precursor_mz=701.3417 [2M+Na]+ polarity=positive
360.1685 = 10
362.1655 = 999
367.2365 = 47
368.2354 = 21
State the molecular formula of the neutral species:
C17H23F2N3O2
Instrument:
Bruker timsTOF Pro 2
Which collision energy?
40 eV
Collision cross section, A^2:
265.2
